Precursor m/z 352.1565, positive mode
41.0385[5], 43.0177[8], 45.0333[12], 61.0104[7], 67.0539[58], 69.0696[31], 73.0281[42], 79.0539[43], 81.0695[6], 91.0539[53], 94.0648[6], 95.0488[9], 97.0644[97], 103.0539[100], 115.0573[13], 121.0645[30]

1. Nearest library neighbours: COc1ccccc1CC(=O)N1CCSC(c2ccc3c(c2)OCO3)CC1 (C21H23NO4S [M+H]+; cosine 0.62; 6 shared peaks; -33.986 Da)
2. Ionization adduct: [M+H]+
3. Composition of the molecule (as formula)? C18H25NO4S
4. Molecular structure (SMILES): CSC1(CNC(=O)C2OCCOC2c2ccccc2)CCOCC1
5. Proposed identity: rac-(2R,3R)-N-{[4-(methylsulfanyl)oxan-4-yl]methyl}-3-phenyl-1,4-dioxane-2-carboxamide
6. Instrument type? Orbitrap ID-X
7. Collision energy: NCE 60
